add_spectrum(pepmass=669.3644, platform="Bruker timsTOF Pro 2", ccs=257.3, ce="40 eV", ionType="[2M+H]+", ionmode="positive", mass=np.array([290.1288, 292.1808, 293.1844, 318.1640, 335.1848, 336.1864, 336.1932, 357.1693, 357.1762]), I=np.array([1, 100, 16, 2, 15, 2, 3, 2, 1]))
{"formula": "C20H22N4O", "precursor_ion": "C40H45N8O2+", "smiles": "N#Cc1ccccc1-c1ccc(CN2CCCN(C(N)=O)CC2)cc1"}
